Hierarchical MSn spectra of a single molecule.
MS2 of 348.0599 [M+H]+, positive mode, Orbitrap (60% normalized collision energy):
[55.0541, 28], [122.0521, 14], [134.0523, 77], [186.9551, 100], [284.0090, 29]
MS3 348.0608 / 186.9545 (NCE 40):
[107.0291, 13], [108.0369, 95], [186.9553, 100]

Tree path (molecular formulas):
C14H20BrFNO3+, minus C7H15NO3 gives C7H5BrF+
1. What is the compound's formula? C14H19BrFNO3
2. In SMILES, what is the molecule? OC(C)(CN1CC(O)CC1CO)c1ccc(Br)cc1F
